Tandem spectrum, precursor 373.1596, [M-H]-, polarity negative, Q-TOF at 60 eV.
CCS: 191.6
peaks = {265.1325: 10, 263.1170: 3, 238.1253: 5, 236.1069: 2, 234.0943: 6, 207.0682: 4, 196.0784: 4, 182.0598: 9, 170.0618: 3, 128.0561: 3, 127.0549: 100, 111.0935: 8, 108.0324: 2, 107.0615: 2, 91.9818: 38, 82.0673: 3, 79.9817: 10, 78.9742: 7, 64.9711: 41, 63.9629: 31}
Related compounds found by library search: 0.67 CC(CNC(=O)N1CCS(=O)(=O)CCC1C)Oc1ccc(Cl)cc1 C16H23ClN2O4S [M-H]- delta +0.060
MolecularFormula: C20H26N2O3S
Peak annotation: 265.1325 C17H17N2O-, 182.0598 C12H8NO-, 111.0935 C6H11N2-, 91.9818 CH2NO2S-, 79.9817 H2NO2S-, 78.9742 HNO2S-, 64.9711 HO2S-, 63.9629 O2S-
Identify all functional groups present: amide, sulfonamide, benzene ring, piperidine
SMILES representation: CC(C)S(=O)(=O)NCC1CCCN(C(=O)c2cccc3ccccc23)C1
